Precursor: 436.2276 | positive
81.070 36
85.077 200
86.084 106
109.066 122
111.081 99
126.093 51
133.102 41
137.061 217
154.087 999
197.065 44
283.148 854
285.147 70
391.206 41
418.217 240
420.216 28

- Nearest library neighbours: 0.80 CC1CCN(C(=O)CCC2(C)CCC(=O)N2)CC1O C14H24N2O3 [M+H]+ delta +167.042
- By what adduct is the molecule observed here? [M+H]+
- exact_mass_neutral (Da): 435.2192
- Candidate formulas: C22H33N3O4S (+2.6 ppm), C16H34N7O3PS (+5.0 ppm), C21H32F3NO5 (-6.7 ppm); 108 CHNOPSFCl formulas within 10 ppm
- Molecular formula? C22H33N3O4S
- Putative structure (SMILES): CCC(C)c1ccc(S(=O)(=O)N2CCN(C(=O)CCC3(C)CCC(=O)N3)CC2)cc1
- MS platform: Bruker timsTOF Pro 2
- Which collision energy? 40 eV
- CCS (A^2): 202.5
